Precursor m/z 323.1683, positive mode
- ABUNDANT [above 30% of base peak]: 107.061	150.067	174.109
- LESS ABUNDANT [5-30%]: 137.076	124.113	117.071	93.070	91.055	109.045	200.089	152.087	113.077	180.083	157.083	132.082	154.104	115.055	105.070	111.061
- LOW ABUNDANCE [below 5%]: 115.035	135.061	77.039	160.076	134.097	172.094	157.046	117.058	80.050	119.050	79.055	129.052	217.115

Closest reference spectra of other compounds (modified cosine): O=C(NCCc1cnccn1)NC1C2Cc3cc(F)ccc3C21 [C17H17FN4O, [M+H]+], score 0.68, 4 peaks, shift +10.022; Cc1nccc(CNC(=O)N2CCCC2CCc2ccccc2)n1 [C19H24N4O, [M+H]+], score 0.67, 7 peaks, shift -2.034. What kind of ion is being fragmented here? [M+H]+. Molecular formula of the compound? C16H20F2N4O. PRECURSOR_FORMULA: C16H21F2N4O+. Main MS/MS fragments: 200.089 C10H12F2NO+, 174.109 C9H14F2N+, 152.087 C9H11FN+, 150.067 C7H8N3O+, 137.076 C9H10F+, 124.113 C8H14N+, 113.077 C7H10F+, 109.045 C7H6F+. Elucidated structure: O=C(NCCc1cnccn1)N1C2CCC1CC1(C2)CC1(F)F. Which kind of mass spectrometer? Bruker timsTOF Pro 2. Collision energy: 40 eV. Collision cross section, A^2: 169.7.
